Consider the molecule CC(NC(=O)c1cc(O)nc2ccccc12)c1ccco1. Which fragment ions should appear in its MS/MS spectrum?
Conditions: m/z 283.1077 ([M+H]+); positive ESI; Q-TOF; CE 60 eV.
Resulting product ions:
m/z  Abund  annotation
144.0451  6  C9H6NO+
128.0499  100  C9H6N+
116.0498  40  C8H6N+
102.0339  5  C7H4N+
101.0391  30
95.0495  7  C6H7O+
89.0388  11
77.0388  9  C6H5+
CCS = 168.8
